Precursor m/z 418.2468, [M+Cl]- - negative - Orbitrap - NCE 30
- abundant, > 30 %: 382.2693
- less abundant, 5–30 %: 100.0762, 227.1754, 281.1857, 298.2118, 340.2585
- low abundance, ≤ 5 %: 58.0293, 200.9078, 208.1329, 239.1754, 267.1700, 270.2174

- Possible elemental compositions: C13H34FN9O3 (+1.4 ppm), C18H39F2N3OS (-2.1 ppm), C20H37N3O4 (-2.6 ppm), C18H36F3N3O2 (+3.7 ppm), C13H37N9O2S (-4.4 ppm); 12 CHNOPSFCl formulas within 5 ppm
- Best-fit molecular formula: C20H37N3O4
- Determine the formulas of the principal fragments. 382.2693 C20H36N3O4-; 340.2585 C18H34N3O3-; 298.2118 C15H28N3O3-; 281.1857 C15H25N2O3-; 270.2174 C14H28N3O2-; 239.1754 C13H23N2O2-; 227.1754 C12H23N2O2-; 100.0762 C5H10NO-
- Can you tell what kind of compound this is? Amino acids, peptides, and analogues
- Structure, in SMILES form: CC(C)CC(NC(=O)C(CC(C)C)NC(C)=O)C(=O)NC(C=O)CCCC
- Chemical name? Calpain inhibitor I
